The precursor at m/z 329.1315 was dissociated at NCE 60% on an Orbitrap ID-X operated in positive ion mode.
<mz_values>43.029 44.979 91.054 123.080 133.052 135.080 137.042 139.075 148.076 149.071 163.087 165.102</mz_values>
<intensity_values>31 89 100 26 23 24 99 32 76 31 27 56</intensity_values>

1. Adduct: [M+H]+
2. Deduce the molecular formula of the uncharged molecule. C18H20N2O2S
3. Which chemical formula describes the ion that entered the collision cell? C18H21N2O2S+
4. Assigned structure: COc1cc(C=NNC(=O)CSc2ccccc2C)ccc1C
